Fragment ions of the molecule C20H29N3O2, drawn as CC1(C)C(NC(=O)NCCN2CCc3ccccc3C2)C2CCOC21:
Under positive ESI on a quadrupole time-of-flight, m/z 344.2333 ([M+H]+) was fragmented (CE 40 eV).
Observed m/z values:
87.056  100 = C3H7N2O+, 125.097  96 = C8H13O+, 160.113  94 = C11H14N+, 203.119  81 = C12H15N2O+, 211.145  79 = C11H19N2O2+, 99.056  37 = C4H7N2O+, 177.139  22 = C11H17N2+, 107.086  13 = C8H11+, 119.086  12 = C9H11+, 97.065  9 = C6H9O+, 83.050  7 = C5H7O+, 69.069  5 = C5H9+, 97.102  5 = C7H13+, 79.055  4 = C6H7+, 119.082  4, 134.098  4 = C9H12N+, 95.086  4 = C7H11+, 105.070  3 = C8H9+, 83.087  3 = C6H11+, 81.072  2 = C6H9+
